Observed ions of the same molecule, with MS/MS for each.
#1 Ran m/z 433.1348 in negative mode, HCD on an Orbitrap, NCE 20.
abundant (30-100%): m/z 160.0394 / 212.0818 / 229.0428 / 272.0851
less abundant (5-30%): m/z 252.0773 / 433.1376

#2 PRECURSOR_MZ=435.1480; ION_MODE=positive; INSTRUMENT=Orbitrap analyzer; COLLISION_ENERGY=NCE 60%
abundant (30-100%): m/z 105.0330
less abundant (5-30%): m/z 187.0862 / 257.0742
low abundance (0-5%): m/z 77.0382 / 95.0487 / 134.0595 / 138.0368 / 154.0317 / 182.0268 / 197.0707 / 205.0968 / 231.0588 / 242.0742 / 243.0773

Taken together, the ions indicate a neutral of 434.1421 from 433.1348 as [M-H]-; 434.1407 from 435.1480 as [M+H]+.
1. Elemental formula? C23H22N4O3S
2. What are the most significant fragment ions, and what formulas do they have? from the [M+H]+ precursor, 257.0742 C14H13N2OS+; 205.0968 C11H13N2O2+; 105.0330 C7H5O+
3. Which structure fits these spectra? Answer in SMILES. c1cccc(C(=O)NCC(=O)NCCSc2ccc(C(=O)Nc3ccccc3)cn2)c1
4. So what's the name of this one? N-PHENYL-6-({2-[2-(PHENYLFORMAMIDO)ACETAMIDO]ETHYL}SULFANYL)PYRIDINE-3-CARBOXAMIDE
